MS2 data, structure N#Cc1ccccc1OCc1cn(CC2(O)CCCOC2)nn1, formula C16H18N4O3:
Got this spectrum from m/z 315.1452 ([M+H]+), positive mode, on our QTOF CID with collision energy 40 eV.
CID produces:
[77.039,11]
[79.055,20]
[83.048,59]
[97.065,100]
[101.061,42]
[120.045,67]
[179.106,25]
[197.117,63]
